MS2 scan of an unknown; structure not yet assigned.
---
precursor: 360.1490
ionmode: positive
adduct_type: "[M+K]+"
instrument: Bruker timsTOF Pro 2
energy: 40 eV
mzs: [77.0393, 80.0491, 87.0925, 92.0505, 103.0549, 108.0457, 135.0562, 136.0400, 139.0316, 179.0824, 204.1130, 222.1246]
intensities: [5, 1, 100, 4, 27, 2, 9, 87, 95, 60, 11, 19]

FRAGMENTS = 179.0824 C9H11N2O2+, 136.0400 C7H6NO2+, 87.0925 C4H11N2+
FORMULA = C17H24FN3O2
GROUPS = amide; urea; benzene ring; pyrrolidine; aryl fluoride
SMILES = CCC(=O)N1CCC(NC(=O)NCCCc2cccc(F)c2)C1
